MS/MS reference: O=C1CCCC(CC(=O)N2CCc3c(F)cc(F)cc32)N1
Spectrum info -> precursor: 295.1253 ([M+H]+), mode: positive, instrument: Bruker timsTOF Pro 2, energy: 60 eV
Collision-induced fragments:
>30%: 98.0606 [C5H8NO+] 156.0627 [C8H8F2N+] 164.0314 [C9H4F2N+]
5-30%: 70.0661 [C4H8N+] 109.0454 127.0361 [C7H5F2+] 144.0255 154.0468 [C8H6F2N+]
Collision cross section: 170.6
